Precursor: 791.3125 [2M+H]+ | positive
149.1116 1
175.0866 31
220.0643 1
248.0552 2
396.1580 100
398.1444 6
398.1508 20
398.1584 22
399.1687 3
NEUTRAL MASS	395.1513
FORMULA	C21H22ClN5O
FRAGMENTS	396.1580 C21H23ClN5O+, 175.0866 C10H11N2O+
SMILES	n1cc(NC(=O)c2ccc(N3CCCC3)nc2)c(CC)n1-c1ccccc1Cl
INSTRUMENT	Bruker timsTOF Pro 2
COLLISION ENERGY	60 eV
